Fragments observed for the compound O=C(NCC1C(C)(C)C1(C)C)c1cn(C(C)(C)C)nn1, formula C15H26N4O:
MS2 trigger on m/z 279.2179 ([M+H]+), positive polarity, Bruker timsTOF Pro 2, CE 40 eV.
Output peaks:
strong (>30%): 96.0197 [C3H2N3O+] 125.0466 [C4H5N4O+] 126.1284 [C8H16N+]
medium (5-30%): 83.0859 [C6H11+] 97.0403 109.1018 [C8H13+] 111.1173 [C8H15+] 112.1130 [C7H14N+] 113.0464 [C3H5N4O+]
weak (<5%): 68.0141 [C3H2NO+] 69.0091 69.0454 70.0293 [C3H4NO+] 85.0395 111.0559
